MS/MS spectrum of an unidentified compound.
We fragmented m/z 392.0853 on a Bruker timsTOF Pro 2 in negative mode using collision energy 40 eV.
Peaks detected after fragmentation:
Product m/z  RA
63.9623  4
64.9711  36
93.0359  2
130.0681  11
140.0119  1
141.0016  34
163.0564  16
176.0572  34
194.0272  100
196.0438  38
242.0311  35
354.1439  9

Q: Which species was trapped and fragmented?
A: [M-H]-
Q: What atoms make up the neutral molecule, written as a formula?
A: C16H19N5O3S2
Q: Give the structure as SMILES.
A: CSCCC(NS(=O)(=O)c1ccccc1)c1nc(-c2ccn(C)n2)no1
Q: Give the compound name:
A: N-{1-[3-(1-methyl-1H-pyrazol-3-yl)-1,2,4-oxadiazol-5-yl]-3-(methylsulfanyl)propyl}benzenesulfonamide
